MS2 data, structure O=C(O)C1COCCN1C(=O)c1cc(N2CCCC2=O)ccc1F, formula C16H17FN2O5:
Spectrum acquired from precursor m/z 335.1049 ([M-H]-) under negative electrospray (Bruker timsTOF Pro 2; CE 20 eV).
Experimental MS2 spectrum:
> 30 %:
222.0566,335.1039,178.0670
5–30 %:
271.1087,241.0989
≤ 5 %:
227.0839
CCS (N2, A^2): 183.6
